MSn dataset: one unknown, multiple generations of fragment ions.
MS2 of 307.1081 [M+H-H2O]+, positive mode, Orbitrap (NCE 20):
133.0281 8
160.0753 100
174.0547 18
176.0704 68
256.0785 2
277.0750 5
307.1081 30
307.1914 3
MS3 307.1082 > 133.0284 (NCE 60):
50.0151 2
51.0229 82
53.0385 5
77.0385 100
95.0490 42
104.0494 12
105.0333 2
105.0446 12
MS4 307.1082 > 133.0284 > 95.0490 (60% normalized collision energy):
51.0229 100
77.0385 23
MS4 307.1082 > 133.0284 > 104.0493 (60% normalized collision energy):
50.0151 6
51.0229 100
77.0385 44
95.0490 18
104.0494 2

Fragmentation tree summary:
C18H15N2O3+ -(C10H10N2O)-> C8H5O2+
From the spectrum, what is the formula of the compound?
C18H16N2O4
Canonical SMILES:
O=C1c2ccccc2C(O)N1CCN1C(=O)c2ccccc2C1O
